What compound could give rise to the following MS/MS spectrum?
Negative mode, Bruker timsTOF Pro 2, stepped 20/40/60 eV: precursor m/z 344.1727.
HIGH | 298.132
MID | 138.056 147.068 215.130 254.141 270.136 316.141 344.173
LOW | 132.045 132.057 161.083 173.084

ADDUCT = [M-H]-
FORMULA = C17H23N5O3
SMILES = CCOC(=O)CNC(=O)C1CCN(c2ccnc3c2cnn3C)CC1
